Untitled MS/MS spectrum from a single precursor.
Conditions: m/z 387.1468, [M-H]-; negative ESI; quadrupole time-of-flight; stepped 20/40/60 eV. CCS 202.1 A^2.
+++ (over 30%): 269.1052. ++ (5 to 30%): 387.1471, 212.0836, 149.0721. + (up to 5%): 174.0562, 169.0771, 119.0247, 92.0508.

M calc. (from [M-H]-): 387.1468 + 1.0073 = 388.1541 Da
115 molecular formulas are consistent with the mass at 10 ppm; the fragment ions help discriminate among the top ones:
C15H20N10OS -0.4 ppm, 100%
C22H20N4O3 +1.4 ppm, 100%
C19H21FN4O4 -1.6 ppm, 100%
Result: C22H20N4O3 (+1.4 ppm, RDBE 15). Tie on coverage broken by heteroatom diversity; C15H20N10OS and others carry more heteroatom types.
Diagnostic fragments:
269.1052 C14H13N4O2-, loss of C8H6O
212.0836 C12H10N3O-, loss of C10H9NO2
149.0721 C8H9N2O-, loss of C14H10N2O2
Taken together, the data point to O=C(Cc1ccccc1)NCC(=O)Nc1cccc(C(=O)Nc2ccccn2)c1 (C22H20N4O3).
